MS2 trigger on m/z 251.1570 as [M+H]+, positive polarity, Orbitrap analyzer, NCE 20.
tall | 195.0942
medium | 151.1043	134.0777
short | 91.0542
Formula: C11H20F2N2O2. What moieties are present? secondary amine; carbamate; piperidine. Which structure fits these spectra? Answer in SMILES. CC(C)(C)OC(=O)NCC1CCC(F)(F)CN1.
